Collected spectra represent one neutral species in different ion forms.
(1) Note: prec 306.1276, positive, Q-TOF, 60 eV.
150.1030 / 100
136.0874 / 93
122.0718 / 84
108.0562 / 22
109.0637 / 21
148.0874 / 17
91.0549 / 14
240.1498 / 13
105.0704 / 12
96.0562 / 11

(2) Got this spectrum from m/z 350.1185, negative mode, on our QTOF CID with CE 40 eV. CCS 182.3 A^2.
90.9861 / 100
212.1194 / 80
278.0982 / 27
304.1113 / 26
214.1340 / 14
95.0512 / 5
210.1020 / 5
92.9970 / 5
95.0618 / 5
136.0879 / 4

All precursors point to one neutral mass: 305.1203 from 306.1276 as [M+H]+, 305.1203 from 350.1185 as [M+HCOO]-.
Formula	C15H19N3O2S
Fragments	from the [M+H]+ precursor, 150.1030 C8H12N3+; 148.0874 C8H10N3+; 136.0874 C7H10N3+; 122.0718 C6H8N3+; 108.0562 C5H6N3+
Smiles	O=S1(=O)CCc2nnc(CCCc3ccccc3)n2CC1
Name	3-(3-phenylpropyl)-5H,6H,8H,9H-7lambda6-[1,2,4]triazolo[4,3-d][1,4]thiazepine-7,7-dione
